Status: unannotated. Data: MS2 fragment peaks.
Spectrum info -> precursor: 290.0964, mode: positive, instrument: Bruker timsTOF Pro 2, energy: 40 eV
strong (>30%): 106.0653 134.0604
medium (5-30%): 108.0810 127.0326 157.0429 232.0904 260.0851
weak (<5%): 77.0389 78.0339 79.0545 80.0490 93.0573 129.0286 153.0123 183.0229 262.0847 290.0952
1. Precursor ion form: [M+H]+
2. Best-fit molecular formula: C14H15N3O2S
3. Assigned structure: CCc1cnccc1C(=O)Nc1nc2c(s1)COCC2
